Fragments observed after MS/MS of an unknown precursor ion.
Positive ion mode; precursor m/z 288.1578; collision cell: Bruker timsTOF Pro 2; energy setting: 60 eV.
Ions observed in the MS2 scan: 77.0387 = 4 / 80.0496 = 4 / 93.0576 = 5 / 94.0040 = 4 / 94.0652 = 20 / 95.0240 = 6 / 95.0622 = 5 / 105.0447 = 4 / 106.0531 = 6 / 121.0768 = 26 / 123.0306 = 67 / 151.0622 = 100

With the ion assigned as [M+H]+, the free molecule has mass 288.1578 - 1.0073 = 287.1505.
Only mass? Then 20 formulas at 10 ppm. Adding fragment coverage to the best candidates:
C10H18FN7O2 -0.3 ppm, 100%
C11H22N5O2P -2.0 ppm, 100%
C13H17N7O +3.7 ppm, 100%
C10H21N7OS -8.0 ppm, 100%
C12H21N3O5 +8.4 ppm, 97%
Parsimony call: C13H17N7O (+3.7 ppm, RDBE 9) beats C10H18FN7O2, which covers the fragments equally but needs more heteroatom kinds.
Major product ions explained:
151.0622 C6H7N4O+, loss of C7H11N3
123.0306 C4H3N4O+, loss of C9H15N3
121.0768 C7H9N2+, loss of C6H9N5O
106.0531 C6H6N2+, loss of C7H12N5O
95.0622 C5H7N2+, loss of C8H11N5O
94.0652 C6H8N+, loss of C7H10N6O
93.0576 C6H7N+, loss of C7H11N6O
The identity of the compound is O=C(c1nc2n(n1)CCCN2)N1CCCc2n[nH]cc2C1, formula C13H17N7O.
Caveat: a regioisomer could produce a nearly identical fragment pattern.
